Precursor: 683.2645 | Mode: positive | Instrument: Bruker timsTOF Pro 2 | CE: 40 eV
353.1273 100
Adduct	[2M+Na]+
Formula	C18H19FN2O3
Fragments	353.1273 C18H19FN2NaO3+
